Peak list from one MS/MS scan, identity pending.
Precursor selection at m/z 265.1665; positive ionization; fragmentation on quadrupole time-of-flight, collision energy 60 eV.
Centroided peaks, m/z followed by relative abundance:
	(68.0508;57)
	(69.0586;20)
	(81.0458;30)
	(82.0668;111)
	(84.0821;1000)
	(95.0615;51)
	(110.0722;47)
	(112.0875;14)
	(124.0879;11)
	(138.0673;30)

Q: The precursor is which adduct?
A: [M+H]+
Q: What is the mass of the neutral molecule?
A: 264.1586
Q: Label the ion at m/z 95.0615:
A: C5H7N2+
Q: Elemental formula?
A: C13H20N4O2
Q: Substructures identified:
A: amide, pyrrolidine, pyrazole
Q: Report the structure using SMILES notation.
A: N1(C(C)=O)CCC(C)(C(=O)Nc2cn(C)nc2C)C1
